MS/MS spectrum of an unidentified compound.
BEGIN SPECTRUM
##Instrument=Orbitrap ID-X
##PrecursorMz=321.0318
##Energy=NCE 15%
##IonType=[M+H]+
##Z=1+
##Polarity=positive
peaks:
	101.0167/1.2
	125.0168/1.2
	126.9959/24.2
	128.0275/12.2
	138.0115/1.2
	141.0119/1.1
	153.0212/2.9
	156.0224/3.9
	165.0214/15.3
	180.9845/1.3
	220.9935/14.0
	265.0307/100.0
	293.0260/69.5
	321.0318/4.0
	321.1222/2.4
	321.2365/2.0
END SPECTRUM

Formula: C12H9ClN6OS
Groups: amide; benzene ring; thiazole; aryl chloride
Smiles: O=C(Cn1nnnc1-c1ccc(Cl)cc1)Nc1nccs1
